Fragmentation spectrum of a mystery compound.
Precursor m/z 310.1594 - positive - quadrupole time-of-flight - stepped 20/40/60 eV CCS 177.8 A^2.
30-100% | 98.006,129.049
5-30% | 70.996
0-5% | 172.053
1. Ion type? [M+H]+
2. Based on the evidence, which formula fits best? C15H23N3O2S
3. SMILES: CN(Cc1cscn1)C(=O)NC1CCOC2(CCCC2)C1
